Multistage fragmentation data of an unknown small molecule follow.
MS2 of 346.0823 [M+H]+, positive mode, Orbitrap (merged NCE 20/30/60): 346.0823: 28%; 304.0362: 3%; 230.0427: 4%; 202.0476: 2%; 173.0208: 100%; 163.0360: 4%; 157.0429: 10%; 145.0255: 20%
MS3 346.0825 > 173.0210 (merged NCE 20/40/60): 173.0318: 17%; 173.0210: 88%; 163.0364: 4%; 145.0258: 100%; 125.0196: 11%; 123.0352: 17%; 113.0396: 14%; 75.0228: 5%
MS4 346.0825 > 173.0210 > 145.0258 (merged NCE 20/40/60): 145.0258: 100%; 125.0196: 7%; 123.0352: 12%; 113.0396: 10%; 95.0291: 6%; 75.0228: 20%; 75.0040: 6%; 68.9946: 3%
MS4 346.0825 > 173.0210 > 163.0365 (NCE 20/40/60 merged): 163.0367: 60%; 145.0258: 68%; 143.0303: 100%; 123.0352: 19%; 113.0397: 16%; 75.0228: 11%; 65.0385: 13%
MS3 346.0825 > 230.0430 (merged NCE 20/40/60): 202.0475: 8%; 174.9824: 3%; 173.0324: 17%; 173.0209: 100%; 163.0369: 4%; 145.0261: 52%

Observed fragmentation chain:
C14H15F3N3O2S+ -(C6H11N3OS)-> C8H4F3O+ -(CO)-> C7H4F3+
Question: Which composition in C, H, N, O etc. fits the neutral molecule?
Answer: C14H14F3N3O2S
Question: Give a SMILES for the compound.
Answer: CCCSc1nnc(CNC(=O)c2cccc(C(F)(F)F)c2)o1
